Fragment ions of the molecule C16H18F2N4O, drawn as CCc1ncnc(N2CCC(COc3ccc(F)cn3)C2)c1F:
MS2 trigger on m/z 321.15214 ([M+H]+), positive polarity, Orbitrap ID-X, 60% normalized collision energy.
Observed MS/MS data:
over 30%: m/z 154.07751 [C7H9FN3+]	180.09335 [C9H11FN3+]	208.12483 [C11H15FN3+]
5 to 30%: m/z 55.05415 [C4H7+]	67.05407 [C5H7+]	124.11185	125.05094 [C6H6FN2+]	142.07759 [C6H9FN3+]
